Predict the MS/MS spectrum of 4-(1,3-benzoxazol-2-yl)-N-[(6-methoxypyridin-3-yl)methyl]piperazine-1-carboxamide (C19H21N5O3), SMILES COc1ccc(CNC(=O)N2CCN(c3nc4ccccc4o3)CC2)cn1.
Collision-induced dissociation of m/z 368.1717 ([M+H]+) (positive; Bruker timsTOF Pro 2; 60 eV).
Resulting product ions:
weak [below 5%]: 120.046 [C7H6NO+]	230.091 [C12H12N3O2+]	78.035 [C5H4N+]	150.043	93.035 [C6H5O+]	91.055	105.045 [C6H5N2+]	117.058	187.088 [C11H11N2O+]	173.072 [C10H9N2O+]
medium [5-30%]: 94.066 [C6H8N+]	165.067 [C8H9N2O2+]	134.061	204.114 [C11H14N3O+]	133.040 [C7H5N2O+]	135.056 [C7H7N2O+]	108.045 [C6H6NO+]	93.058 [C6H7N+]
strong [above 30% of base peak]: 122.061 [C7H8NO+]	161.071 [C9H9N2O+]
